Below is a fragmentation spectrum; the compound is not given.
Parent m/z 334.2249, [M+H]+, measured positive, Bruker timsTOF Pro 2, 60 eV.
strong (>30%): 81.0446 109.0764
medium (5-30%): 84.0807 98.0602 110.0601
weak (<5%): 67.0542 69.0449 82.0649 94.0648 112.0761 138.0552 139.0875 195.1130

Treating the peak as [M+H]+ leaves a neutral of 334.2249 - 1.0073 = 333.2176 Da.
Formula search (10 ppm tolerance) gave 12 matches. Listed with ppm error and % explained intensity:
C14H28FN5O3 0.0 ppm, 96%
C15H32N3O3P -1.5 ppm, 96%
C17H27N5O2 +3.4 ppm, 100%
C12H28ClN9 +6.0 ppm, 99%
C12H25F2N9 -7.4 ppm, 96%
No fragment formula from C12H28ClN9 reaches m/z 139.0875, yet C17H27N5O2 explains it as C7H11N2O+.
The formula C17H27N5O2 best accounts for the observed fragments, at +3.4 ppm and RDBE 7.
Working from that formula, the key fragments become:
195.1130 C10H15N2O2+, loss of C7H13N3
110.0601 C6H8NO+, loss of C11H20N4O
109.0764 C6H9N2+, loss of C11H19N3O2
98.0602 C5H8NO+, loss of C12H20N4O
84.0807 C5H10N+, loss of C12H18N4O2; tetrahydropyridinium (piperidine type)
81.0446 C4H5N2+, loss of C13H23N3O2
67.0542 C5H7+, loss of C12H21N5O2
For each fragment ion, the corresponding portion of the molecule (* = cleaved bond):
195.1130 *CCCNC(=O)C1CCN(C(*)=O)CC1
109.0764 *CCCn1cccn1
98.0602 *C(=O)N1CCCC1
84.0807 *C1CCN(*)CC1
Solution: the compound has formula C17H27N5O2 and SMILES O=C(NCCCn1cccn1)C1CCN(C(=O)N2CCCC2)CC1.
